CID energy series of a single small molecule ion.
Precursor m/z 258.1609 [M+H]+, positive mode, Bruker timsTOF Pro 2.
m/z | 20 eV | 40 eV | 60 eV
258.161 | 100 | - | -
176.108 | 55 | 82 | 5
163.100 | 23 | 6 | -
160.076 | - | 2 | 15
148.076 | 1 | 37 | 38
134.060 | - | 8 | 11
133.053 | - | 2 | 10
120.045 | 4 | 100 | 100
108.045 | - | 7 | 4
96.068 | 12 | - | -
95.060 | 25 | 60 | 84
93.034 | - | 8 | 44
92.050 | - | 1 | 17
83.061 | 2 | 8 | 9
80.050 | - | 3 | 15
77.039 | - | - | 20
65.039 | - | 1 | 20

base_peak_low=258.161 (C15H20N3O+); base_peak_high=120.045 (C7H6NO+)
FRAGMENTS: 176.108 C11H14NO+, 163.100 C10H13NO+, 160.076 C10H10NO+, 148.076 C9H10NO+, 134.060 C8H8NO+, 120.045 C7H6NO+, 96.068 C5H8N2+, 95.060 C5H7N2+
FORMULA: C15H19N3O
SMILES: Cn1nccc1CN1CC(C)(C)Oc2ccccc21
